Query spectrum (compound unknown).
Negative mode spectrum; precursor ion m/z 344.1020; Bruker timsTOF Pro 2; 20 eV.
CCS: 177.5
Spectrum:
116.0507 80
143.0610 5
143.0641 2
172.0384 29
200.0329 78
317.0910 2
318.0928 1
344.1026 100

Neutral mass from [M-H]-: 344.1020 + 1.0073 = 345.1093 Da.
Mass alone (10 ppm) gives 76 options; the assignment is C18H14F3N3O, error +1.1 ppm, RDBE 12.
Candidate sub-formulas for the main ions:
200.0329 C9H5F3NO-, loss of C9H8N2
172.0384 C8H5F3N-, loss of C10H8N2O
143.0610 C9H7N2-, loss of C9H6F3NO
116.0507 C8H6N-, loss of C10H7F3N2O
Fragment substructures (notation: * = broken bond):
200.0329 *C(=O)NCc1cccc(C(F)(F)F)c1
172.0384 *NCc1cccc(C(F)(F)F)c1
143.0610 *c1ccccc1-n1cccn1
Verdict: O=C(NCc1cccc(C(F)(F)F)c1)c1ccccc1-n1cccn1 (formula C18H14F3N3O).
